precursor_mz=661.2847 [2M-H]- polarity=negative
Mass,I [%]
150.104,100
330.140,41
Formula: C16H21N5OS
Fragments: 330.140 C16H20N5OS-, 150.104 C8H12N3-
Smiles: O=C(Nc1nc(C2CCC2)cs1)N1CCC(c2ncc[nH]2)CC1
Instrument: Bruker timsTOF Pro 2
Collision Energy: 40 eV
Ccs: 243.5
